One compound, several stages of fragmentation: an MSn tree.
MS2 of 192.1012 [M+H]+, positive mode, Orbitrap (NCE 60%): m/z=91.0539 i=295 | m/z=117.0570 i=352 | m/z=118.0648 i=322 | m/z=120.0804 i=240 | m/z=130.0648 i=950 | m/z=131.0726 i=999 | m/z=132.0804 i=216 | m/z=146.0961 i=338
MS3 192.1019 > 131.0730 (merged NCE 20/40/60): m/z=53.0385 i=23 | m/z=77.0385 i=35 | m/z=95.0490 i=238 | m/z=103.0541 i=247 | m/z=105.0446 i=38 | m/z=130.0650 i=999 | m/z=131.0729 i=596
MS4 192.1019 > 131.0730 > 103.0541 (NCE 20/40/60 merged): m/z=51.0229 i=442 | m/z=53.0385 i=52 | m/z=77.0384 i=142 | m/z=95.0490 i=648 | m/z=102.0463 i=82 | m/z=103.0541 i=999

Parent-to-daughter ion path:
C11H14NO2+ -(C2H5O2)-> C9H9N+ -(CH2N)-> C8H7+
{"formula": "C11H13NO2", "smiles": "C1(C(=O)O)Cc2ccccc2N(C)C1", "name": "1-methyl-1,2,3,4-tetrahydroquinoline-3-carboxylic acid"}
